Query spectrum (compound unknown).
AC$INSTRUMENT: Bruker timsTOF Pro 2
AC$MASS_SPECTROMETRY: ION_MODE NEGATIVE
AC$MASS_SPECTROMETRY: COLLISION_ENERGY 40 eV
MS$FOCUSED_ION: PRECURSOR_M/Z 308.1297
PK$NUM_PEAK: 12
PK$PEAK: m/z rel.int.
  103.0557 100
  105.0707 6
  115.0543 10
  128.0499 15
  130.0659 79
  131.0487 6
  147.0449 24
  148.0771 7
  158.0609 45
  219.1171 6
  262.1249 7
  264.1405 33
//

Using [M-H]-, the arithmetic 308.1297 + 1.0073 gives 309.1370 Da for M.
31 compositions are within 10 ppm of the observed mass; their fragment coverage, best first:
C19H19NO3 +1.6 ppm, 100%
C16H20FNO4 -2.1 ppm, 100%
C13H20N5O2P +4.9 ppm, 100%
Rather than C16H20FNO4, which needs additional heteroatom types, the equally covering C19H19NO3 is selected (+1.6 ppm, RDBE 11).
What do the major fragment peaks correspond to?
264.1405 C18H18NO-, loss of carbon dioxide (CO2)
158.0609 C10H8NO-, loss of C9H10O2
147.0449 C9H7O2-, loss of C10H11NO
130.0659 C9H8N-, loss of C10H10O3
103.0557 C8H7-, loss of C11H11NO3
Substructures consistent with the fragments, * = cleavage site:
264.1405 *c1cccc2c1CN(C(=O)c1ccccc1CC)CC2
130.0659 *c1cccc2c1CN(*)CC2
103.0557 *c1ccccc1CC
It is 2-(2-ethylbenzoyl)-1,2,3,4-tetrahydroisoquinoline-8-carboxylic acid, C19H19NO3; SMILES string C(=O)(O)c1cccc2c1CN(C(=O)c1ccccc1CC)CC2.
